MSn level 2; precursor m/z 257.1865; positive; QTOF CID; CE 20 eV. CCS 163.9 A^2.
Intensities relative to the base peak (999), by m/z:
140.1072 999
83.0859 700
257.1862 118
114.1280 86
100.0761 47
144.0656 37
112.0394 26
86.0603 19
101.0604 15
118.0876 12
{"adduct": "[M+H]+", "formula": "C13H24N2O3", "name": "methyl 4-{[cyclohexyl(methyl)carbamoyl]amino}butanoate", "smiles": "COC(=O)CCCNC(=O)N(C)C1CCCCC1"}
